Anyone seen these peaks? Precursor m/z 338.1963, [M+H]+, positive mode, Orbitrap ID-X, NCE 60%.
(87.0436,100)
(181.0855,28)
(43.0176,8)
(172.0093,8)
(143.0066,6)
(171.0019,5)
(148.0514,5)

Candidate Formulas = C18H27NO5 (+0.3 ppm), C16H29F2NO2S (+0.9 ppm), C11H24F5N5O (-3.2 ppm), C19H23N5O (-3.7 ppm), C11H24FN7O4 (+4.9 ppm); 13 CHNOPSFCl formulas within 5 ppm
Formula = C18H27NO5
